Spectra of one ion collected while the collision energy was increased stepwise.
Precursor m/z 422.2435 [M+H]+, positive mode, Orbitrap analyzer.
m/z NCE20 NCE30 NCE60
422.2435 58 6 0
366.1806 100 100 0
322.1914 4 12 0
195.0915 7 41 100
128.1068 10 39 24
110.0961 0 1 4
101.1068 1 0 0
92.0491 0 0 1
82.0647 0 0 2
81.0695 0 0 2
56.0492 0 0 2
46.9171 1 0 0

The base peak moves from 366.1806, C21H24N3O3+, at the lowest energy to 195.0915, C13H11N2+, at the highest.
1. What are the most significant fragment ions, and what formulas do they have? 366.1806 C21H24N3O3+; 322.1914 C20H24N3O+; 195.0915 C13H11N2+; 128.1068 C7H14NO+
2. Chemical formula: C25H31N3O3
3. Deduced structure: CC(C)(C)OC(=O)N1CCC(C(CO)n2c(-c3ccccc3)nc3ccccc32)CC1
